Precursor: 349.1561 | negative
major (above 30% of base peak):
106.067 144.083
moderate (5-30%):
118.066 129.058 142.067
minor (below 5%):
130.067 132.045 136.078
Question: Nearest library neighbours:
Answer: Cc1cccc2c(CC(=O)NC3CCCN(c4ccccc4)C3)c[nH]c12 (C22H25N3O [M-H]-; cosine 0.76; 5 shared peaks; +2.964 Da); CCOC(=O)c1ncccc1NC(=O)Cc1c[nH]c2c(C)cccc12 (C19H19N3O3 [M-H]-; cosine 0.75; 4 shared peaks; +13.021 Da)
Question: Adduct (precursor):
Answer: [M-H]-
Question: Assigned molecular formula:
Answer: C21H22N2O3
Question: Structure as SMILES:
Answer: CC(=O)OCCc1cccc(NC(=O)Cc2c[nH]c3cccc(C)c23)c1
Question: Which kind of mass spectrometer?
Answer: Bruker timsTOF Pro 2
Question: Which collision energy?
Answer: 60 eV
Question: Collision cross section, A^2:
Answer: 186.8
